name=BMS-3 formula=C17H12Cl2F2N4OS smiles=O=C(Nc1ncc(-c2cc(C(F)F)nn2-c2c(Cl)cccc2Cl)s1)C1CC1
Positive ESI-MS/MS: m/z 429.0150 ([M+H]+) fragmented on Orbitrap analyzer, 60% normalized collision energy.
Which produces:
- 41.0385   2.7 (C3H5+)
- 53.0020   6.2 (C3HO+)
- 69.0332   100.0 (C4H5O+)
- 148.0023   3.0
- 171.9715   2.1
- 232.9930   2.3
- 263.9915   5.2
- 267.0366   3.6
- 267.9624   3.8
- 282.9899   2.3
- 283.9982   25.7
- 293.0056   2.1
- 298.9609   12.5
- 318.9670   2.1
- 340.9822   3.9 (C13H8Cl2FN4S+)
- 360.9884   35.3 (C13H9Cl2F2N4S+)
